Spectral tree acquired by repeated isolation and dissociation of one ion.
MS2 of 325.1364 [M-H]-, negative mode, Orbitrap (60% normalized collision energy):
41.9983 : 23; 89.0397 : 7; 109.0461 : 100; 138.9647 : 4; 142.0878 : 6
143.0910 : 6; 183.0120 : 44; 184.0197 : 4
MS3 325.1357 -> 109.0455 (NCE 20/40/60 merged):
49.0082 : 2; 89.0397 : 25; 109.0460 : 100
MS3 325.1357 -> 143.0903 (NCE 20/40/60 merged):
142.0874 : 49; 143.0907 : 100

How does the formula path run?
C19H18FN2O2- -(C12H12N2O2)-> C7H6F-
Q: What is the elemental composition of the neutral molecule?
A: C19H19FN2O2
Q: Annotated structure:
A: O=C(Cc1cccc(F)c1)NC1CCC(=O)NC1c1ccccc1
